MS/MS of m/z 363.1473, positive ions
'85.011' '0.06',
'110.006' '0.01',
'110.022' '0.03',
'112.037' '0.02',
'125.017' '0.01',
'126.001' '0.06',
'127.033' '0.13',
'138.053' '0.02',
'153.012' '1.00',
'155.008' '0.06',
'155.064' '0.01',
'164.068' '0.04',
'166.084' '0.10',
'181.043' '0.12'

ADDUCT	[M+H]+
FORMULA	C15H21F3N4OS
SMILES	O=C(NCC1CCN(CC(F)(F)F)C1)Nc1nc(C2CCC2)cs1
INSTRUMENT	Bruker timsTOF Pro 2
COLLISION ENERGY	60 eV
CCS	181.5
